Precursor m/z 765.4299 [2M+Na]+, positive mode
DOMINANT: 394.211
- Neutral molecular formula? C21H29N3O3
- Molecular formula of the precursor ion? C42H58N6NaO6+
- Which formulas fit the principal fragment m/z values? 394.211 C21H29N3NaO3+
- Which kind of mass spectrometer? Bruker timsTOF Pro 2
- Collision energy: 60 eV
- Collision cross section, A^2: 269.0
